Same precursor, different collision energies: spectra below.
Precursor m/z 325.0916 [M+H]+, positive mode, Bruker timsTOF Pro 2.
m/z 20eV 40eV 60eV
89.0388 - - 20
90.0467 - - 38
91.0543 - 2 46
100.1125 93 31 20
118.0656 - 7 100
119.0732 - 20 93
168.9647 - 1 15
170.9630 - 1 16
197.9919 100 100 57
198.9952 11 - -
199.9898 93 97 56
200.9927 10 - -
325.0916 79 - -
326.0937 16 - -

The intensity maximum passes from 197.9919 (C8H9BrN+) at low energy to 118.0656 (C8H8N+) at high energy.
Question: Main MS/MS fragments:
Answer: 197.9919 C8H9BrN+, 168.9647 C7H6Br+, 119.0732 C8H9N+, 118.0656 C8H8N+, 100.1125 C6H14N+, 91.0543 C7H7+, 90.0467 C7H6+, 89.0388 C7H5+
Question: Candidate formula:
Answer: C15H21BrN2O
Question: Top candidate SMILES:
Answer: Cc1cc(NCC(=O)N2CCCCCC2)ccc1Br
